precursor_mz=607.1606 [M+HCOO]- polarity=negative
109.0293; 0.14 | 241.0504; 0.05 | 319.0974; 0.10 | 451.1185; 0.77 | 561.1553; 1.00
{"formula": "C34H26O8", "fragments": "561.1553 C34H25O8-; 451.1185 C28H19O6-; 319.0974 C20H15O4-; 241.0504 C14H9O4-; 109.0293 C6H5O2-", "class": "2-arylbenzofuran flavonoids", "np_class": "Shikimates and Phenylpropanoids / Isoflavonoids", "smiles": "Oc1cc(O)ccc1C12Oc3cc(O)ccc3C3CC(C)=CC(c4c(O)cc(-c5cc6ccc(O)cc6o5)cc4O1)C32", "name": "Albanol A", "instrument": "Orbitrap ID-X", "collision_energy": "NCE 20%"}
